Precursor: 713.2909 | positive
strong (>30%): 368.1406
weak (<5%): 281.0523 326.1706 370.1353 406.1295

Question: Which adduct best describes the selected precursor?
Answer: [2M+Na]+
Question: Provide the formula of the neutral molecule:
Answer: C18H23N3O2S
Question: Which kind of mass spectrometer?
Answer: Bruker timsTOF Pro 2
Question: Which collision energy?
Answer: 20 eV
Question: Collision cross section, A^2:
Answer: 251.5
